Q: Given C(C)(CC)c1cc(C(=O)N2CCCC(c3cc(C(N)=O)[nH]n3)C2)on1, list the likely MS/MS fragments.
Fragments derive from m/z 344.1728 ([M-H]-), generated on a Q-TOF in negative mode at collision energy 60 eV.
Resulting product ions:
dominant (> 30 %)	81.0464 [C4H5N2-],136.0525 [C6H6N3O-],148.0870 [C8H10N3-],150.1029 [C8H12N3-]
intermediate (5–30 %)	65.9985 [C3NO-],93.0444 [C5H5N2-],105.0343 [C7H5O-],175.0984 [C9H11N4-]
Ion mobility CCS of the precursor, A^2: 181.9
